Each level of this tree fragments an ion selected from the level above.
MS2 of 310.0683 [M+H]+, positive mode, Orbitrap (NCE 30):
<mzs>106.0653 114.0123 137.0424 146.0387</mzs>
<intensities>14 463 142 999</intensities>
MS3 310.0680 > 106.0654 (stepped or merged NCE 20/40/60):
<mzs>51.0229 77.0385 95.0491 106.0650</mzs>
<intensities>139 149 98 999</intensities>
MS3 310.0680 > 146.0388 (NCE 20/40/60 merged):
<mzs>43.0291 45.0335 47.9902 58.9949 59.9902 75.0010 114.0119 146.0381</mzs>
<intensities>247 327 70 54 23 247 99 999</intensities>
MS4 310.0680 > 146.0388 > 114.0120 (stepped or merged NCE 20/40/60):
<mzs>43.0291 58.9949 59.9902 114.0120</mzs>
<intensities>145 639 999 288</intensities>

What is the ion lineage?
C13H16N3O2S2+ -(C9H8OS)-> C4H8N3OS+ -(CH4O)-> C3H4N3S+
1. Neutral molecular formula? C13H15N3O2S2
2. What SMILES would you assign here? c1cc(SCC(=O)Nc2nnc(COC)s2)ccc1C
